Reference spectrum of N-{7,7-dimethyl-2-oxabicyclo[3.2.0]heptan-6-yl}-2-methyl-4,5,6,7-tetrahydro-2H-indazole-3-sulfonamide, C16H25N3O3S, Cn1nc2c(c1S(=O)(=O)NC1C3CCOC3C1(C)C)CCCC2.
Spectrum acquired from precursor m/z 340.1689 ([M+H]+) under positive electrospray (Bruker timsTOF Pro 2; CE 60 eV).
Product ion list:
| m/z (Th) | Int. (%) | Ion |
| ---: | ---: | ---: |
| 216.081 | 18 |  |
| 174.034 | 28 |  |
| 137.108 | 58 | C8H13N2+ |
| 136.100 | 15 | C8H12N2+ |
| 135.092 | 31 | C8H11N2+ |
| 121.076 | 93 | C7H9N2+ |
| 108.069 | 100 | C6H8N2+ |
| 107.061 | 9 | C6H7N2+ |
| 95.061 | 32 | C5H7N2+ |
| 94.065 | 7 | C6H8N+ |
| 93.045 | 9 | C5H5N2+ |
| 91.054 | 6 | C7H7+ |
Ion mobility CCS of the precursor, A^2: 178.4
